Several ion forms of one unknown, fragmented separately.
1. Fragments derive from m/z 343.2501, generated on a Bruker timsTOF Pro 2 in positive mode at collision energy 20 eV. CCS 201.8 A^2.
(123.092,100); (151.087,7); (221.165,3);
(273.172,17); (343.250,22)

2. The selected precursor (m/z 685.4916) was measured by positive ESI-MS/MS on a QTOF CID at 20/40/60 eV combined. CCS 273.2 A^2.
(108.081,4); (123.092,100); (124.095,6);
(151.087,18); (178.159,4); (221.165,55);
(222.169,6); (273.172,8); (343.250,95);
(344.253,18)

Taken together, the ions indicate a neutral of 342.2428 from 343.2501 as [M+H]+; 342.2422 from 685.4916 as [2M+H]+.
FORMULA	C20H30N4O
FRAGMENTS	from the [2M+H]+ precursor, 343.250 C20H31N4O+, 273.172 C15H21N4O+, 221.165 C13H21N2O+, 151.087 C8H11N2O+, 123.092 C7H11N2+
SMILES	Cc1c(NC(C)C(C)C)cccc1C(=O)NC(C)(C)c1cnn(C)c1
